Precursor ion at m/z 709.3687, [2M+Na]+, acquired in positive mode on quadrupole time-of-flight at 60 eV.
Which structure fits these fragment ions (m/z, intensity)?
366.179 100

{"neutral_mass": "343.1896", "formula": "C19H25N3O3", "fragments": "366.179 C19H25N3NaO3+"}
